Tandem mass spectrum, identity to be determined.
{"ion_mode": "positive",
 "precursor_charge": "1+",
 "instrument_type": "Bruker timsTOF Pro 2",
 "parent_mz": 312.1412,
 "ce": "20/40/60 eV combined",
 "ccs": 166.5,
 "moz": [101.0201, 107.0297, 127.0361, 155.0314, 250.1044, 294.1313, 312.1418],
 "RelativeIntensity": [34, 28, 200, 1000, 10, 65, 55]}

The [M+H]+ assignment implies a neutral mass of 312.1412 - 1.0073 = 311.1339 Da.
Accurate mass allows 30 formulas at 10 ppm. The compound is C16H19F2NO3 (+2.0 ppm, 7 rings plus double bonds).
Major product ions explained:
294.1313 C16H18F2NO2+, loss of water (H2O)
155.0314 C8H5F2O+, loss of C8H15NO2
127.0361 C7H5F2+, loss of C9H15NO3
Pieces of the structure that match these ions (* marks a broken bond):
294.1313 *C(=O)CCC1CCCN(C(=O)c2ccc(C)c(F)c2F)C1
155.0314 *C(=O)c1ccc(C)c(F)c1F
127.0361 *c1ccc(C)c(F)c1F
The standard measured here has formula C16H19F2NO3 and structure Cc1ccc(C(=O)N2CCCC(CCC(=O)O)C2)c(F)c1F.
